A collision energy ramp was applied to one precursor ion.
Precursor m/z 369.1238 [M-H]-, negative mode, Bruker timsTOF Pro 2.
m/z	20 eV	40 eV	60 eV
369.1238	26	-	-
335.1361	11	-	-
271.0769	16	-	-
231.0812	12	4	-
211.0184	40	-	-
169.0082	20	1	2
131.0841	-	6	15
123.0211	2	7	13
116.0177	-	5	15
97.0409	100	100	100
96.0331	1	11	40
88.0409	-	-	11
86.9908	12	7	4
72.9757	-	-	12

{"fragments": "271.0769 C11H15N2O4S-; 231.0812 C9H15N2O3S-; 211.0184 C8H7N2O3S-; 169.0082 C6H5N2O2S-; 131.0841 C5H11N2O2-; 123.0211 C5H3N2O2-; 116.0177 C4H6NOS-; 97.0409 C4H5N2O-", "formula": "C15H22N4O5S", "smiles": "C(=O)(CSCC(=O)Nc1cc(C)on1)N1CCN(C(=O)COC)CC1"}
